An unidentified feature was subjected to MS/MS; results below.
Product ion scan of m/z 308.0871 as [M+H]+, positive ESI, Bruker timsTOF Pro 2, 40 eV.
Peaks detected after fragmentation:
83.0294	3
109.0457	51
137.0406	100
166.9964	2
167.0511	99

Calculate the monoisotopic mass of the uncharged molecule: 307.0791
Formula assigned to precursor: C14H15FN3O2S+
Fragment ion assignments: 167.0511 C9H8FO2+; 137.0406 C8H6FO+; 109.0457 C7H6F+
What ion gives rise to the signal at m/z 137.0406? C8H6FO+
Going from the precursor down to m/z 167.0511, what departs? C5H7N3S
Anything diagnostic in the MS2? 109.0457 = fluorobenzyl
Give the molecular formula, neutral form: C14H14FN3O2S
RDBE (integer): 9
Notes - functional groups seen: ester; methoxy; thioether; benzene ring; aryl fluoride
What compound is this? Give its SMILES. COC(=O)c1cc(F)ccc1CSc1nncn1C1CC1
